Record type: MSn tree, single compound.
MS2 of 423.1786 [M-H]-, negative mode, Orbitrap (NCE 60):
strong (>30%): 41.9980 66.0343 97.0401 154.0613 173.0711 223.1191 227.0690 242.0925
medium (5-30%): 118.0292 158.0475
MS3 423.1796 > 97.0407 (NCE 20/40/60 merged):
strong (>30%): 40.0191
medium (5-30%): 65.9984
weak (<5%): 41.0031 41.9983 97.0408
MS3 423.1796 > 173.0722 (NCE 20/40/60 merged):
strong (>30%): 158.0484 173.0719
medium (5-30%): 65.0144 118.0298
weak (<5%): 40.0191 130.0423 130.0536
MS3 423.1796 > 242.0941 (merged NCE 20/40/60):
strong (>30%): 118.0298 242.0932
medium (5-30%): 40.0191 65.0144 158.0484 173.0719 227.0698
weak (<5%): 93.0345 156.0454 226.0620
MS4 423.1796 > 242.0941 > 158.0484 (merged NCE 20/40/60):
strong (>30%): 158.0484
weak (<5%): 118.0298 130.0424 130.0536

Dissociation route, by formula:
C21H23N6O4- -(C17H18N4O3)-> C4H5N2O-
C21H23N6O4- -(C11H14N4O3)-> C10H9N2O-
C21H23N6O4- -(C8H11N3O2)-> C13H12N3O2- -(C4H6NO)-> C9H6N2O-
Formula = C21H24N6O4
Smiles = COc1ccccc1-c1cc(C(=O)N2CCN(c3cc(=O)n(C)c(=O)n3C)CC2)[nH]n1
